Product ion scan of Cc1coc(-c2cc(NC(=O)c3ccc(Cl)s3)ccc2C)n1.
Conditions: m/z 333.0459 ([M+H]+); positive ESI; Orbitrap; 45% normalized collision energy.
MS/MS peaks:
144.9507 (100, C5H2ClOS+), 159.0914 (2, C10H11N2+), 172.0756 (6, C11H10NO+), 187.0864 (16, C11H11N2O+), 215.0815 (3, C12H11N2O2+)
